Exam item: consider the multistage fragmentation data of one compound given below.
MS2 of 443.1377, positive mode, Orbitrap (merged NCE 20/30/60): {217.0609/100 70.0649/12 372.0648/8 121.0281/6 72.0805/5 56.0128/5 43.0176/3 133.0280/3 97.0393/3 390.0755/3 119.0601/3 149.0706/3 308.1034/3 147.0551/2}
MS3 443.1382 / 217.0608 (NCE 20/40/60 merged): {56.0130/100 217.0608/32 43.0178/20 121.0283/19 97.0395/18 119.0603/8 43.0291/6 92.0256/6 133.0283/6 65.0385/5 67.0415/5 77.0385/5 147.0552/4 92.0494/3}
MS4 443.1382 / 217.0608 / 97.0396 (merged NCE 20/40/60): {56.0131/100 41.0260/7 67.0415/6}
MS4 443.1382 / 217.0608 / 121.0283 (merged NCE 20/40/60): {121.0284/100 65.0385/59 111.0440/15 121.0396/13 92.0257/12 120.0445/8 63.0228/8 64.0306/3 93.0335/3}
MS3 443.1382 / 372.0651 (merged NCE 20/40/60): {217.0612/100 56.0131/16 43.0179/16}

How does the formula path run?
C21H23N4O5S+, minus C10H14N2O2S gives C11H9N2O3+, minus C7H4O2 gives C4H5N2O+
C21H23N4O5S+, minus C10H14N2O2S gives C11H9N2O3+, minus C4H4N2O gives C7H5O2+
C21H23N4O5S+, minus C4H9N gives C17H14N3O5S+
adduct	[M+H]+
formula	C21H22N4O5S
smiles	Cc1nc(COc2ccc(C(=O)Nc3ccc(S(=O)(=O)N(C)C4CC4)cc3)cc2)no1
